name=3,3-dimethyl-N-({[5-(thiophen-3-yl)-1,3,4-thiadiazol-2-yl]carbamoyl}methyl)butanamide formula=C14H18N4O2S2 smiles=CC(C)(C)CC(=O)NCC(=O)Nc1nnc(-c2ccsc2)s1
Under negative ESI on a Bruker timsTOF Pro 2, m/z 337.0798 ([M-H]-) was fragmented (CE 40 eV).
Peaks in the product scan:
w [≤ 5 %]:
80.025,97.017,126.968
m [5–30 %]:
72.986,130.007 [C3H4N3OS-],196.109,239.005 [C8H7N4OS2-]
s [> 30 %]:
98.036,154.087 [C8H12NO2-],181.985 [C6H4N3S2-]
CCS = 188.1
